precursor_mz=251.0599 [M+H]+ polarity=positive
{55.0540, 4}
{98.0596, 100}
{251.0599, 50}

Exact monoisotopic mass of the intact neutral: 250.0524
Determine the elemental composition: C10H10N4O2S
Note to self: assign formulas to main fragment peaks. 98.0596 C5H8NO+; 55.0540 C4H7+
Groups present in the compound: amide; pyrrolidine; thiazole
Compound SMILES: O=C(c1nnc(-c2cscn2)o1)N1CCCC1
Instrument: Orbitrap ID-X
Energy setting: NCE 20%
